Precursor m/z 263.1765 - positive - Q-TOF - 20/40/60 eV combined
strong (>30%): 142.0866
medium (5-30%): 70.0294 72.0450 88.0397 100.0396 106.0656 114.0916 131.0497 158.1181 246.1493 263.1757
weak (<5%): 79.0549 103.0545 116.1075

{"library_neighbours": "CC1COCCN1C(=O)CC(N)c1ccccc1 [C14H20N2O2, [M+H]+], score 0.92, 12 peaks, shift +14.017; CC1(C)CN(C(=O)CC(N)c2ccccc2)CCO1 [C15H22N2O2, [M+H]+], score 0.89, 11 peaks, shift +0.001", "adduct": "[M+H]+", "neutral_mass": "262.1681", "formula": "C15H22N2O2", "precursor_ion": "C15H23N2O2+", "fragments": "142.0866 C7H12NO2+; 106.0656 C7H8N+; 88.0397 C3H6NO2+", "smiles": "c1ccccc1C(N)CC(=O)N1CCOCC1CC", "name": "3-amino-1-(3-ethylmorpholin-4-yl)-3-phenylpropan-1-one"}
